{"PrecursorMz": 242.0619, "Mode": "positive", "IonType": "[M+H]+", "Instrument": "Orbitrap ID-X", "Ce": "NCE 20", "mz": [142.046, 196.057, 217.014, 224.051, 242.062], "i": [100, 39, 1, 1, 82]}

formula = C11H9F2NO3
fragments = 196.057 C10H8F2NO+, 142.046 C7H6F2N+
smiles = O=C(O)C1CC(=O)N(c2ccc(F)cc2F)C1
